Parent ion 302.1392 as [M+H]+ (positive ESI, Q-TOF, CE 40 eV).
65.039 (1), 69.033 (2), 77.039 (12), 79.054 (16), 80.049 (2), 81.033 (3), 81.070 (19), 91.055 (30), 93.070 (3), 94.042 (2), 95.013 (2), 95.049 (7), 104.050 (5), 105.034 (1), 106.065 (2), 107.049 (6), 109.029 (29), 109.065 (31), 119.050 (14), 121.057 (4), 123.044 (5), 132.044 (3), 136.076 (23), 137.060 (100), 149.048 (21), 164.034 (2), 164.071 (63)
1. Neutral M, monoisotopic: 301.1314
2. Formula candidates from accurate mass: C9H21ClFN5O3 (+0.8 ppm), C17H19NO4 (+1.7 ppm), C14H20FNO5 (-2.1 ppm), C18H20FNS (+6.2 ppm), C14H23NO4S (-9.5 ppm); 32 CHNOPSFCl formulas within 10 ppm
3. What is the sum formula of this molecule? C17H19NO4
4. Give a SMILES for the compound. COc1ccc2c(c1)N(C(=O)c1occc1C(C)C)CCO2
5. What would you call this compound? 6-methoxy-4-[3-(propan-2-yl)furan-2-carbonyl]-3,4-dihydro-2H-1,4-benzoxazine
